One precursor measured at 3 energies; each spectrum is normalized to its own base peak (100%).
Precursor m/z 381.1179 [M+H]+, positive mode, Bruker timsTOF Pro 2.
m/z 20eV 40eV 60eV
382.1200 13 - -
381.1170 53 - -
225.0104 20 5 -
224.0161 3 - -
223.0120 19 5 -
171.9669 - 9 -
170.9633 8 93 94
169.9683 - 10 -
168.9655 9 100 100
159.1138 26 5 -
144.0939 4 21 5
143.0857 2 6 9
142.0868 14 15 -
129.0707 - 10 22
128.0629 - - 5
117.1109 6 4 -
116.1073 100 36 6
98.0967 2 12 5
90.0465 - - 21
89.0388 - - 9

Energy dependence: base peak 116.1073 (C6H14NO+) at low CE -> 168.9655 (C7H6Br+) at high CE.
FRAGMENTS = 223.0120 C11H12Br+; 168.9655 C7H6Br+; 159.1138 C7H15N2O2+; 144.0939 C11H12+; 142.0868 C7H12NO2+; 116.1073 C6H14NO+; 98.0967 C6H12N+
FORMULA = C18H25BrN2O2
SMILES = O=C(NC(c1ccc(Br)cc1)C1CCC1)N1CCC(CO)CC1
